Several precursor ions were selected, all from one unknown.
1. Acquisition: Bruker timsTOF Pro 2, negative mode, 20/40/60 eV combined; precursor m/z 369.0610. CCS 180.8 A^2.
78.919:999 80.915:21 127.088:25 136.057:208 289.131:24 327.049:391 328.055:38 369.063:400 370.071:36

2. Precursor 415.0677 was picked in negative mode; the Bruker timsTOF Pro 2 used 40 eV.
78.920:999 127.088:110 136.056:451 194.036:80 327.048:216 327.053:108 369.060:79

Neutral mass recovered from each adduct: 370.0683 from 369.0610 as [M-H]-; 370.0695 from 415.0677 as [M+HCOO]-.
FORMULA	C16H20BrFN2O2
FRAGMENTS	from the [M+HCOO]- precursor, 369.060 C16H19BrFN2O2-, 327.053 C14H17BrFN2O-, 136.056 C8H7FN-, 127.088 C6H11N2O-, 78.920 Br-
SMILES	CC(=O)N1CCCC(C(=O)NCCc2ccc(F)c(Br)c2)C1
